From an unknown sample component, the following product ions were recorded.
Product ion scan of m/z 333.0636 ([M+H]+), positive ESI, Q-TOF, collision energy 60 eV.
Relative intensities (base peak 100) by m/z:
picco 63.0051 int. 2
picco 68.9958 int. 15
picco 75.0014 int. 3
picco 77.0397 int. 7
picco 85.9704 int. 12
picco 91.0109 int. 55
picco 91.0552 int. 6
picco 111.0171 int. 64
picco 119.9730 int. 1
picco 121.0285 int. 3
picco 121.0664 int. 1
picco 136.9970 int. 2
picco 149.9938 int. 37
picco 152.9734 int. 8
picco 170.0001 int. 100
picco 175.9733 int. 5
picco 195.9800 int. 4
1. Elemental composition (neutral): C12H11F3N4O2S
2. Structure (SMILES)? O=C(NCCOc1ccccc1)Nc1nnc(C(F)(F)F)s1
3. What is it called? 1-(2-phenoxyethyl)-3-[5-(trifluoromethyl)-1,3,4-thiadiazol-2-yl]urea
